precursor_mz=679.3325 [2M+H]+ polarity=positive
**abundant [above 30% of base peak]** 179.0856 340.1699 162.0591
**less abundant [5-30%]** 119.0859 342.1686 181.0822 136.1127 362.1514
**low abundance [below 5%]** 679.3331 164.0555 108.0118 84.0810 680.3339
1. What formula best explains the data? C16H25N3O3S
2. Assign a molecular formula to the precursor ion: C32H51N6O6S2+
3. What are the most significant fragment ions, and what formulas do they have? 162.0591 C6H12NO2S+; 136.1127 C9H14N+; 119.0859 C9H11+
4. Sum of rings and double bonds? 6
5. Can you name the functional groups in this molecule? sulfonamide, urea, benzene ring, piperidine
6. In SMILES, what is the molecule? Cc1ccccc1CCNC(=O)NC1CCCN(S(C)(=O)=O)C1
7. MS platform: Bruker timsTOF Pro 2
8. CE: stepped 20/40/60 eV
9. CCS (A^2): 249.2
